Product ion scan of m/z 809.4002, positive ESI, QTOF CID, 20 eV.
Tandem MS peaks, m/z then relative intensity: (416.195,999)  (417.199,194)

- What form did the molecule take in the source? [2M+Na]+
- Formula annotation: C23H27N3O3
